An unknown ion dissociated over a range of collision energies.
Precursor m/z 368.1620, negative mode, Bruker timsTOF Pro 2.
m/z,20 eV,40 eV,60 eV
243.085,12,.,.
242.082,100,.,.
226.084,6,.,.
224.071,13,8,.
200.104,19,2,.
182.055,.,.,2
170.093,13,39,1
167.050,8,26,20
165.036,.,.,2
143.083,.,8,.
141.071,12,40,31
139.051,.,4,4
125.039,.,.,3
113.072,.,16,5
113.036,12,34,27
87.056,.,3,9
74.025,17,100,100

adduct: [M-H]-
fragments: 224.071 C14H10NO2-, 200.104 C8H14N3O3-, 170.093 C7H12N3O2-, 167.050 C12H7O-, 141.071 C11H9-, 113.072 C5H9N2O-, 113.036 C4H5N2O2-
formula: C20H23N3O4
smiles: CNC(=O)C1COCCN1C(=O)CNC(=O)Cc1cccc2ccccc12
name: N-methyl-4-{2-[2-(naphthalen-1-yl)acetamido]acetyl}morpholine-3-carboxamide
